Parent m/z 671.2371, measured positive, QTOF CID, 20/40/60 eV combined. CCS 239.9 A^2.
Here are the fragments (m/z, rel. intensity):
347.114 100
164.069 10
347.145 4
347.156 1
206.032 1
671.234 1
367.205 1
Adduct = [2M+Na]+
Formula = C16H21ClN2O3
Fragments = 164.069 C7H11NNaO2+
Smiles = CC(=O)N1CCCC(O)(C(=O)N(C)Cc2ccccc2Cl)C1
